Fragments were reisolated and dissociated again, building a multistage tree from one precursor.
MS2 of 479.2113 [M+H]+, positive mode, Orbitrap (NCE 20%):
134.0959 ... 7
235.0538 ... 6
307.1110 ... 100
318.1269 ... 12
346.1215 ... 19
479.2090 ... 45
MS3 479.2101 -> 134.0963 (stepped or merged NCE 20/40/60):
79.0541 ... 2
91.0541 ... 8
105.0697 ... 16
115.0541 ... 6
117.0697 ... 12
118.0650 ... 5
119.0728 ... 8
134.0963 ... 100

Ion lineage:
C26H31N4O3S+ -(C17H19N3O3S)-> C9H12N+
Formula: C26H30N4O3S
Smiles: Cc1nn(-c2ccccc2)c(C)c1S(=O)(=O)N1CCC(C(=O)N2CCc3ccccc3C2)CC1
Name: 2-{1-[(3,5-DIMETHYL-1-PHENYL-1H-PYRAZOL-4-YL)SULFONYL]PIPERIDINE-4-CARBONYL}-1,2,3,4-TETRAHYDROISOQUINOLINE
